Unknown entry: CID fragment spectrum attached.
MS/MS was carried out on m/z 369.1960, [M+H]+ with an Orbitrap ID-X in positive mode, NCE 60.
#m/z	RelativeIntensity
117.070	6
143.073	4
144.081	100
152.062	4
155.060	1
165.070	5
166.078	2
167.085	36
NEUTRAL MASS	368.1889
PRECURSOR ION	C25H25N2O+
FORMULA	C25H24N2O
SMILES	c1ccc(C(CC(=O)NCCc2c[nH]c3ccccc23)c2ccccc2)cc1
